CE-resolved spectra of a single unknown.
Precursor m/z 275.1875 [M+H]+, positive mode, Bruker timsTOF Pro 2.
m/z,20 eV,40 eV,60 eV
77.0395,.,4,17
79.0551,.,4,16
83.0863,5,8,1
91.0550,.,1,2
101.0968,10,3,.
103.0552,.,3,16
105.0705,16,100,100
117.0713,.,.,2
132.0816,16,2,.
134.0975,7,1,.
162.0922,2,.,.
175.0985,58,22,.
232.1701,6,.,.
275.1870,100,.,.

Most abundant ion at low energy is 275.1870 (C15H23N4O+); at high energy it is 105.0705 (C8H9+).
{"formula": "C15H22N4O", "smiles": "Cc1ccc(Cc2nnn(CC(O)C(C)(C)C)n2)cc1"}
